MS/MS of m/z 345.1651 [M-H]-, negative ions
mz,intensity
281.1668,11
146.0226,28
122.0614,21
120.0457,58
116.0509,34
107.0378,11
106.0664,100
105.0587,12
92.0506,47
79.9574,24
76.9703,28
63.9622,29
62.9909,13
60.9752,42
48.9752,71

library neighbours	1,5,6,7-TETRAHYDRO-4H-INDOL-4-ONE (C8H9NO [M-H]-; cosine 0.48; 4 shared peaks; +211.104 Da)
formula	C19H26N2O2S
fragments	120.0457 C7H6NO-; 106.0664 C7H8N-; 92.0506 C6H6N-; 60.9752 CHOS-; 48.9752 HOS-
smiles	C[S+]([O-])Cc1ccccc1NC(=O)NC1CC2CC1C1CCCC21
instrument	Orbitrap ID-X
collision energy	60% (normalized)
